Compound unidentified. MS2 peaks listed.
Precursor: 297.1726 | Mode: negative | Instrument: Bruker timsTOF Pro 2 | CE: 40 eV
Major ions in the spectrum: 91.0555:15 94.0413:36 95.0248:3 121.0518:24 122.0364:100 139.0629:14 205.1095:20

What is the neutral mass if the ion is [M-H]-? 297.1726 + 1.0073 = 298.1799 Da.
Formula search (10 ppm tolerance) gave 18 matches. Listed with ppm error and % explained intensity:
C17H22N4O +1.7 ppm, 100%
C14H23FN4O2 -2.1 ppm, 100%
C15H27N2O2P -3.8 ppm, 100%
C16H27ClN2O -4.4 ppm, 100%
C10H19FN10 +6.9 ppm, 100%
Explained-intensity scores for C17H22N4O and C10H19FN10 are indistinguishable; the molecular formula is C17H22N4O (+1.7 ppm, RDBE 9).
Going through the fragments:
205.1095 C10H13N4O-, loss of toluene (C7H8)
139.0629 C5H7N4O-, loss of C12H14
122.0364 C5H4N3O-, loss of C12H17N
121.0518 C5H5N4-, loss of C12H16O
94.0413 C4H4N3-, loss of C13H17NO
91.0555 C7H7-, loss of C10H14N4O
Portions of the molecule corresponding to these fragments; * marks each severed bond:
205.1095 *C1(NC(=O)CCc2nnc[nH]2)CCCC1
139.0629 *NC(=O)CCc1nnc[nH]1
122.0364 *C(=O)CCc1nnc[nH]1
94.0413 *CCc1nnc[nH]1
The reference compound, c1ccc(CC2(NC(=O)CCc3nnc[nH]3)CCCC2)cc1, has the formula C17H22N4O.
